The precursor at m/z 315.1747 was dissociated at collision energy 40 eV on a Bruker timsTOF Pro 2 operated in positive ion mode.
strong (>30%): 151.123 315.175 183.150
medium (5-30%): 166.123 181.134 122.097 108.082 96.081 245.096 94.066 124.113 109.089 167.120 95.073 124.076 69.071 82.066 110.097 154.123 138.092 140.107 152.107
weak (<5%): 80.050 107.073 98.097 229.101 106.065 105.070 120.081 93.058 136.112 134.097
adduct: [M+H]+
formula: C15H26N2O3S
smiles: O=S(=O)(CCC1CC1)N1CC2(CCNCC2)C2COCC21
